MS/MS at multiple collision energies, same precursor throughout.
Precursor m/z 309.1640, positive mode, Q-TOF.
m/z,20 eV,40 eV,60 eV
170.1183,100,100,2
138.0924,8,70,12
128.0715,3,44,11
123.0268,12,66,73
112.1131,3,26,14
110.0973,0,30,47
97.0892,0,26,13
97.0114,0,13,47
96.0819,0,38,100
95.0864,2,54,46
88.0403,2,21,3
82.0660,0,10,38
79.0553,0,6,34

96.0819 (C6H10N+) becomes the base peak at high energy, while 170.1183 (C9H16NO2+) holds that role at low energy.
1. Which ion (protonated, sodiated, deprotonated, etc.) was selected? [M+H]+
2. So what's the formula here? C16H24N2O2S
3. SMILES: COC1CCN(C(=O)NC2CC2c2ccsc2)CC1(C)C
